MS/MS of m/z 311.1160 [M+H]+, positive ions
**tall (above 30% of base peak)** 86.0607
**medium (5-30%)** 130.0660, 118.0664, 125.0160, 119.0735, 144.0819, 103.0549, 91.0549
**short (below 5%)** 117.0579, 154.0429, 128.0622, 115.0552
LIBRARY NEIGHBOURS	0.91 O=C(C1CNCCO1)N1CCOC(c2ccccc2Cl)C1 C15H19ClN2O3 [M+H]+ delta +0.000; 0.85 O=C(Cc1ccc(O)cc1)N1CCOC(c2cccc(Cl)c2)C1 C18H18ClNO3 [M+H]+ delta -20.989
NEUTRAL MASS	310.1084
FORMULA	C15H19ClN2O3
FRAGMENTS	130.0660 C9H8N+; 118.0664 C8H8N+; 86.0607 C4H8NO+
DIAGNOSTIC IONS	125.0160 = chlorobenzyl; 91.0549 = benzyl/tropylium
GROUPS	amide; secondary amine; benzene ring; morpholine; aryl chloride
SMILES	O=C(C1COCCN1)N1CCOC(c2ccccc2Cl)C1
INSTRUMENT	Bruker timsTOF Pro 2
COLLISION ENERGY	60 eV
CCS	170.0
